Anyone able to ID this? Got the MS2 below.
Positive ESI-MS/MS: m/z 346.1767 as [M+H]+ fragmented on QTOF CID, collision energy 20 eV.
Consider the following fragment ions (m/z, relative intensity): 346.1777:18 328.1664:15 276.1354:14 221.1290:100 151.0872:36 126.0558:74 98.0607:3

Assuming [M+H]+, subtracting the adduct gives 346.1767 - 1.0073 = 345.1694 Da for the neutral.
At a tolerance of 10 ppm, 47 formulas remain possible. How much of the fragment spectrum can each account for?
C11H23N9O2S -0.3 ppm, 100%
C18H23N3O4 +1.6 ppm, 100%
C13H24ClN7O2 +4.1 ppm, 100%
Fragment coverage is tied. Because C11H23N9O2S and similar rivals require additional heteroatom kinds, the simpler C18H23N3O4 is chosen (+1.6 ppm; RDBE 9).
Reading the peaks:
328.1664 C18H22N3O3+, loss of water (H2O)
276.1354 C14H18N3O3+, loss of C4H6O
221.1290 C12H17N2O2+, loss of C6H7NO2
151.0872 C8H11N2O+, loss of C10H13NO3
126.0558 C6H8NO2+, loss of C12H16N2O2
98.0607 C5H8NO+, loss of C13H16N2O3
Substructures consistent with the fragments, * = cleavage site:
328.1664 *CC(C)(C)C(=O)N(C)c1cc(NC(=O)CC2CCNC2=O)ccc1*
276.1354 *COc1ccc(NC(=O)CC2CCNC2=O)cc1N(*)C
221.1290 *Nc1ccc2c(c1)N(C)C(=O)C(C)(C)CO2
126.0558 *C(=O)CC1CCNC1=O
Formula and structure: C18H23N3O4; C1Oc2ccc(NC(=O)CC3CCNC3=O)cc2N(C)C(=O)C1(C)C
